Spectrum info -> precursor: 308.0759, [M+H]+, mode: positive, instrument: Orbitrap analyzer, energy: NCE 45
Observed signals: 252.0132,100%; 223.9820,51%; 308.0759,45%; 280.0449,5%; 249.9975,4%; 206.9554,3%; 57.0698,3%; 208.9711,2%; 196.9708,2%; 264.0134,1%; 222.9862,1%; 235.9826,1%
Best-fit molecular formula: C14H18BrN3. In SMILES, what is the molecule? CCCCN(CC)c1ncnc2ccc(Br)cc12. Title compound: 6-bromo-N-butyl-N-ethylquinazolin-4-amine.
